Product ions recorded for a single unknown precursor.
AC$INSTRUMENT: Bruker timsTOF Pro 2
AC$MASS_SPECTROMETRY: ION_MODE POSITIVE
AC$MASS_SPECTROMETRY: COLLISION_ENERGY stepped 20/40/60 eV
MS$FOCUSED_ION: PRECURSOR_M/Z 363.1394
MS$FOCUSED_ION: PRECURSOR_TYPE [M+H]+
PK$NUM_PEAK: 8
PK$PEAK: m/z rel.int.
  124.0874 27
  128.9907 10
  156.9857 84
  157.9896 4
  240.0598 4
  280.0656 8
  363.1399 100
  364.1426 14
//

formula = C18H20ClFN4O
groups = amide; benzene ring; piperidine; aryl fluoride; aryl chloride
smiles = O=C(c1ccc(F)cc1Cl)N1CCCCC1c1nnc2n1CCCC2
name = 1-(2-chloro-4-fluorobenzoyl)-2-{5H,6H,7H,8H-[1,2,4]triazolo[4,3-a]pyridin-3-yl}piperidine
